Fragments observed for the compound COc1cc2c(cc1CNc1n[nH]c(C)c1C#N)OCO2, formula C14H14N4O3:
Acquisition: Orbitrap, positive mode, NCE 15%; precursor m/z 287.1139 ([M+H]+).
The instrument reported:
strong (>30%): 135.0664 165.0547
medium (5-30%): 153.0545
